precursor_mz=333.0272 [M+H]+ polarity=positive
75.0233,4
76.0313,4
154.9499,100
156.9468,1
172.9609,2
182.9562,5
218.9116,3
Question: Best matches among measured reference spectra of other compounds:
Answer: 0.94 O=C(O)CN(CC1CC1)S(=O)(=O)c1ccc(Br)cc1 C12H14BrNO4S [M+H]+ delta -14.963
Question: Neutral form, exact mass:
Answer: 332.0194
Question: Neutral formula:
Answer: C12H17BrN2O2S
Question: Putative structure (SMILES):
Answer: C1(NC)CCCN(S(=O)(=O)c2cccc(Br)c2)C1
Question: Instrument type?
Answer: Bruker timsTOF Pro 2
Question: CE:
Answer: 60 eV
Question: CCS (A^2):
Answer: 167.1
